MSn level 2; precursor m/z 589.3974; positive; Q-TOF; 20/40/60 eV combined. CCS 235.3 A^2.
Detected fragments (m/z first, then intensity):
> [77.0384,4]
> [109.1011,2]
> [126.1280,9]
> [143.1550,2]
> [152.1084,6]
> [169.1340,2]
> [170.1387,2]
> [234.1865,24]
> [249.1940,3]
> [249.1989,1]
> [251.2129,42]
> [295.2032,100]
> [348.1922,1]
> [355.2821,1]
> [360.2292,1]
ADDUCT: [2M+H]+
FORMULA: C16H26N2O3
FRAGMENTS: 295.2032 C16H27N2O3+; 251.2129 C15H27N2O+; 234.1865 C15H24NO+
RDBE: 5
SMILES: NCC1CCC(CNC(=O)C2(C(=O)O)CC=CCC2)CC1
